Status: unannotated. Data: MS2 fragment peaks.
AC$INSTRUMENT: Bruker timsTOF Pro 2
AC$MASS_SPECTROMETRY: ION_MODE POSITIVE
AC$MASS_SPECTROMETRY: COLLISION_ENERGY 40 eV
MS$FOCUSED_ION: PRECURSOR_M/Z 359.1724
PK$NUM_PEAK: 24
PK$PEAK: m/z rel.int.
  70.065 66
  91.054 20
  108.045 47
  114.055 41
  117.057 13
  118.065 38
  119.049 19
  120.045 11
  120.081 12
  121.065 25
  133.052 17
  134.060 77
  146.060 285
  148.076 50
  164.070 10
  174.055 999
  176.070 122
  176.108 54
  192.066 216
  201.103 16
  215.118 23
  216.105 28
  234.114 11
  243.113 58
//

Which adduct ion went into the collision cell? [M+H]+. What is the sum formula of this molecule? C18H22N4O4. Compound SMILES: Cc1c(C(=O)N2CCCC2C(=O)O)nnn1-c1ccc(OC(C)C)cc1.
